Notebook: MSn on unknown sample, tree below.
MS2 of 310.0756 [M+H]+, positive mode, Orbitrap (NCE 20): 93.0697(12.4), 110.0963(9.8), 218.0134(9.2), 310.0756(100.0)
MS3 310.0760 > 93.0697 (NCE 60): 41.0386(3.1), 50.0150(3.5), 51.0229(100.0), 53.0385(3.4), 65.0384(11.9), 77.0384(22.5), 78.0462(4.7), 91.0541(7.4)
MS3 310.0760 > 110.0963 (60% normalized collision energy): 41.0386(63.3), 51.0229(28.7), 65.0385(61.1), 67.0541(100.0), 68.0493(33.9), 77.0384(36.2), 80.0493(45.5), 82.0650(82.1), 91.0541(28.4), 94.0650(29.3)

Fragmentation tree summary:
C16H18Cl2NO+ -(C9H9Cl2NO)-> C7H9+
C16H18Cl2NO+ -(C9H6Cl2O)-> C7H12N+
formula	C16H17Cl2NO
smiles	O=C(CCc1ccc(Cl)cc1Cl)N1C2C=CCC1CC2
